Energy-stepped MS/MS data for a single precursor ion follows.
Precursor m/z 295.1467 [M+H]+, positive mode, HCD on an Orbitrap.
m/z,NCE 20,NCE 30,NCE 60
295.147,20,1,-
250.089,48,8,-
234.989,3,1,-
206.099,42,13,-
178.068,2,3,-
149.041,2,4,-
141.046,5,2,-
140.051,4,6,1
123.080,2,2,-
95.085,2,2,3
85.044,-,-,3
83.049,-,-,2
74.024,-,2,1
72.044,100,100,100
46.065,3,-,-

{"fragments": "250.089 C10H14F2NO4+, 206.099 C9H14F2NO2+, 72.044 C3H6NO+", "formula": "C12H20F2N2O4", "smiles": "CCOC(=O)C(F)(F)C1(O)CCN(C(=O)N(C)C)CC1"}
